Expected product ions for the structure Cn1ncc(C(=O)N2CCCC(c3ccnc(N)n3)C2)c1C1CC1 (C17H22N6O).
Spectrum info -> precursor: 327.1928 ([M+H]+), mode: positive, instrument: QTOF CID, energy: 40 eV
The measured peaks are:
(80.051) 5 <C5H6N+> / (94.066) 8 <C6H8N+> / (105.045) 4 <C6H5N2+> / (106.053) 3 <C6H6N2+> / (121.077) 100 <C7H9N2+> / (149.072) 69 <C8H9N2O+> / (205.110) 4 <C10H13N4O+>
Ion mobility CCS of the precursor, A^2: 174.2
